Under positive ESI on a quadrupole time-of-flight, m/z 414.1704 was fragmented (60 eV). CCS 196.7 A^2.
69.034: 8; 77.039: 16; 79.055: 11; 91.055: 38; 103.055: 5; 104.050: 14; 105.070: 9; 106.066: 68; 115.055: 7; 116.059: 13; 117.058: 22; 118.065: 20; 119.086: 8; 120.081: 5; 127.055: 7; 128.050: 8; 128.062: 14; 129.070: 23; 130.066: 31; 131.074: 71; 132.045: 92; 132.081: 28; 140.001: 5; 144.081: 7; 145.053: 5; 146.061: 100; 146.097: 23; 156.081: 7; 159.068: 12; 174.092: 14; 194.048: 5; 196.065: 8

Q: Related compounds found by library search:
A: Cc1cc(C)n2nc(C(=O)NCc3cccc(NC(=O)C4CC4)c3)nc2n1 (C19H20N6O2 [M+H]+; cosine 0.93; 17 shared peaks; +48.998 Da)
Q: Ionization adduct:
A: [M+H]+
Q: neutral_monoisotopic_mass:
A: 413.1619
Q: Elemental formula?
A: C21H24ClN5O2
Q: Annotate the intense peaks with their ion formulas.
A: 146.061 C9H8NO+, 132.045 C8H6NO+, 131.074 C9H9N+, 106.066 C7H8N+, 91.055 C7H7+
Q: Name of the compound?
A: 5-chloro-N-[(3-cyclopropaneamidophenyl)methyl]-2-(piperidin-1-yl)pyrimidine-4-carboxamide
Q: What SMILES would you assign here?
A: Clc1cnc(N2CCCCC2)nc1C(=O)NCc1cccc(NC(=O)C2CC2)c1
